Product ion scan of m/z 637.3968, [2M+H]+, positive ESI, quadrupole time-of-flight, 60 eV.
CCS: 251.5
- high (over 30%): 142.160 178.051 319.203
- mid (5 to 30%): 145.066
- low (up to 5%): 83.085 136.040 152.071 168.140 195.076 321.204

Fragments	319.203 C18H27N2O3+; 178.051 C9H8NO3+; 142.160 C9H20N+
Formula	C18H26N2O3
Rdbe	7
Name	N-{4-hydroxy-3-[2-(3-methylbutyl)pyrrolidine-1-carbonyl]phenyl}acetamide
Smiles	CC(=O)Nc1ccc(O)c(C(=O)N2CCCC2CCC(C)C)c1
